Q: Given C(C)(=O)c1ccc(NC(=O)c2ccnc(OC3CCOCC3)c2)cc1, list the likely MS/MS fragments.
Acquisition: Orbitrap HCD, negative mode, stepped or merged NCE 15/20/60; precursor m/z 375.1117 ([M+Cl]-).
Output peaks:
339.1346 (100) [C19H19N2O4-]; 255.0764 (40) [C14H11N2O3-];
160.0395 (17); 94.0292 (24) [C5H4NO-];
93.0213 (6); 41.9980 (2) [CNO-]
